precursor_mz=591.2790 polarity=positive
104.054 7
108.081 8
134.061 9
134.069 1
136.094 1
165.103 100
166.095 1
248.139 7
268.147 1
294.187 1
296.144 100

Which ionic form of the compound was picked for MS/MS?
[2M+H]+
Computed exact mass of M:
295.1354
Which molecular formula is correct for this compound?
C14H21N3O2S
Structure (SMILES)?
CNC(=O)c1ccc(NC(=O)C(N)CCSC)c(C)c1
MS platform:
Bruker timsTOF Pro 2
Which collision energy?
20/40/60 eV combined
Collision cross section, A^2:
238.5
